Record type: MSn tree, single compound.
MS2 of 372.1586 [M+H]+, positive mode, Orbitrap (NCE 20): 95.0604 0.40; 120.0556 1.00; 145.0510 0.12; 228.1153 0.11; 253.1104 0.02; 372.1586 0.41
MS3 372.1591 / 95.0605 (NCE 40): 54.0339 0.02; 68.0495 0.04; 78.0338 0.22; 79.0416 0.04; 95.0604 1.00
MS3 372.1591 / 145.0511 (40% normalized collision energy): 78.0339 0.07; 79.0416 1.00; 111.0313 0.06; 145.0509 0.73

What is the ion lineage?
C19H23ClN5O+, minus C14H16ClN3O gives C5H7N2+
C19H23ClN5O+, minus C12H18ClNO gives C7H5N4+
- Formula: C19H22ClN5O
- Annotated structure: N#CNC(=NCCCCCCOc1ccc(Cl)cc1)Nc1ccncc1
